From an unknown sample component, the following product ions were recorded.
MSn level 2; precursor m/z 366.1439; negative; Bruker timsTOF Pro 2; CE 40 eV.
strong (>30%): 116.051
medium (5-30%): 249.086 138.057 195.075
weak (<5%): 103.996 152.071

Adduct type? [M-H]-. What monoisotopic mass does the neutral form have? 367.1508. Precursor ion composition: C18H19F3N3O2-. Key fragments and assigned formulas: 249.086 C10H12F3N2O2-; 195.075 C7H10F3N2O-; 138.057 C7H8NO2-; 116.051 C8H6N-. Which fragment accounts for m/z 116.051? C8H6N-. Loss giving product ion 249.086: C8H7N. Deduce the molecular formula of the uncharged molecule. C18H20F3N3O2. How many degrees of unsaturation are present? 9. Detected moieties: amide, benzene ring, indole, pyrrolidine, trifluoromethyl. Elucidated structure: O=C(NCC(F)(F)F)C1CCCN1C(=O)CCn1ccc2ccccc21.
